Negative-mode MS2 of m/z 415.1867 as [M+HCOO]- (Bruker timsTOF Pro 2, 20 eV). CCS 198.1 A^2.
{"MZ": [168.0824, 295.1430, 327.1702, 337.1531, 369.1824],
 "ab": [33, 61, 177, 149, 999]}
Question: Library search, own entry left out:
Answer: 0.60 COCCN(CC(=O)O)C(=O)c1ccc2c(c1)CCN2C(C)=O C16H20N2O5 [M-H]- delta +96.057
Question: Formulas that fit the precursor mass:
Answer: C21H26N2O4 (-2.1 ppm), C11H28Cl2N10 (+2.6 ppm), C14H26N8O2S (-3.9 ppm); 60 CHNOPSFCl formulas within 10 ppm
Question: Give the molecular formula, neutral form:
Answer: C21H26N2O4
Question: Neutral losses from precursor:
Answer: CH2O2 (formic acid from the adduct) to 369.1824
Question: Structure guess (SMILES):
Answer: COc1ccc2ccccc2c1CCNC(=O)C1CC(OC)CN1C(C)=O
Question: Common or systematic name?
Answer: (2R,4S)-1-acetyl-4-methoxy-N-[2-(2-methoxynaphthalen-1-yl)ethyl]pyrrolidine-2-carboxamide
